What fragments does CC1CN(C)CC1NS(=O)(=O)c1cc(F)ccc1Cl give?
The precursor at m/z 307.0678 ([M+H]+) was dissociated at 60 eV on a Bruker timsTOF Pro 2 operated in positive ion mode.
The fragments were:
big peaks [> 30 %]	82.065 83.073
mid-size peaks [5–30 %]	68.050 80.049 81.057 96.081 98.096 99.092
